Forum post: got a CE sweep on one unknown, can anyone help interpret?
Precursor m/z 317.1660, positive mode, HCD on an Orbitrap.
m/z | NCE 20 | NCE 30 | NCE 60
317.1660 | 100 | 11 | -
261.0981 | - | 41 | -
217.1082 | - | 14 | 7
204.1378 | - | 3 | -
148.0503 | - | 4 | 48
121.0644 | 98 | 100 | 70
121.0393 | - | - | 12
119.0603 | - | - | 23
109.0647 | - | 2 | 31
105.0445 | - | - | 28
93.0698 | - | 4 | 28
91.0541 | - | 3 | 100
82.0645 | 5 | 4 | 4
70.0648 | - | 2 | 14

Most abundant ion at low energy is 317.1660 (C18H22FN2O2+); at high energy it is 91.0541 (C7H7+).
1. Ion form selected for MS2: [M+H]+
2. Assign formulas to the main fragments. 121.0644 C8H9O+; 109.0647 C7H9O+; 93.0698 C7H9+; 91.0541 C7H7+; 70.0648 C4H8N+
3. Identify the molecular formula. C18H21FN2O2
4. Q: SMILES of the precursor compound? COc1ccccc1CN1CCC(COc2ccc(F)cn2)C1
